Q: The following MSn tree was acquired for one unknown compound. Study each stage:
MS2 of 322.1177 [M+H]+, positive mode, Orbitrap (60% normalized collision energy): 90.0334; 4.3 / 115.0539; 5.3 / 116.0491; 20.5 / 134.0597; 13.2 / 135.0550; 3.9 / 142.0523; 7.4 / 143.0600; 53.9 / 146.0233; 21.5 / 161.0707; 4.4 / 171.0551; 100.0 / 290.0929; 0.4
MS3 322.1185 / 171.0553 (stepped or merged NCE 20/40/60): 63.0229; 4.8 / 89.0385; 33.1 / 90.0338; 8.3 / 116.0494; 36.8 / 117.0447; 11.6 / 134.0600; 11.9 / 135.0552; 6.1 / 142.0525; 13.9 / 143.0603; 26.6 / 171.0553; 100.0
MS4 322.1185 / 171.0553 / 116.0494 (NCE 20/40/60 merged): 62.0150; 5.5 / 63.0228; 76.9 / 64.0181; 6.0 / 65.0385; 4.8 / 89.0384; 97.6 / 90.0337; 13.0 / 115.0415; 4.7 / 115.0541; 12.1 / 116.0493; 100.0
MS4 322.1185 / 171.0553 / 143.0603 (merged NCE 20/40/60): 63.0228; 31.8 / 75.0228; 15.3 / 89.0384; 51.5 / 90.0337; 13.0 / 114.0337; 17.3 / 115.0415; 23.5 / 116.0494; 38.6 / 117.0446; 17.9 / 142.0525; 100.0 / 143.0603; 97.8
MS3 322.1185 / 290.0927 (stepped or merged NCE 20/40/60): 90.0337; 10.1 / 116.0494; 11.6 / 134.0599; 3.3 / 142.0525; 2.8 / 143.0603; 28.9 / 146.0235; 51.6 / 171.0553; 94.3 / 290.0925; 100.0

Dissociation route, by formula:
C18H16N3O3+, minus C8H9NO2 gives C10H7N2O+, minus C2HNO gives C8H6N+
C18H16N3O3+, minus C8H9NO2 gives C10H7N2O+, minus CO gives C9H7N2+
C18H16N3O3+, minus CH4O gives C17H12N3O2+
Q: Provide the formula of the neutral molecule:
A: C18H15N3O3
Q: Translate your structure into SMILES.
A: c1(C(=O)OC)ccccc1NC(=O)c1ccc(-n2cccn2)cc1
